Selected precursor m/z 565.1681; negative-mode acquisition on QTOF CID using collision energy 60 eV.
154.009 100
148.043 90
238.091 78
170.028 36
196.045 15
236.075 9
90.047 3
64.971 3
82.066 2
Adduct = [2M-H]-
Formula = C13H17NO4S
Fragments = 238.091 C12H16NO2S-, 154.009 C7H6O2S-, 148.043 C5H10NO2S-
Smiles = CC(CC=C)NS(=O)(=O)c1cccc(CC(=O)O)c1
